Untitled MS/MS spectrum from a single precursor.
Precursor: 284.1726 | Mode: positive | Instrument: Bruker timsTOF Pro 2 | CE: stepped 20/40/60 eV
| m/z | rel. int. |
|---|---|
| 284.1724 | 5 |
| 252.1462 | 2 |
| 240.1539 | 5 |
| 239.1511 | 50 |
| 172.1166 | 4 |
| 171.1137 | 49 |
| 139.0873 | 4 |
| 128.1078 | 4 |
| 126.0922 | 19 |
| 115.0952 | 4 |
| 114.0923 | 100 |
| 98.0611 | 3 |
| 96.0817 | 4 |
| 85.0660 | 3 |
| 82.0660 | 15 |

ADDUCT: [M+H]+
FORMULA: C12H21N5O3
SMILES: COCC1(C(N)=O)CCCN1Cc1nc(N(C)C)no1
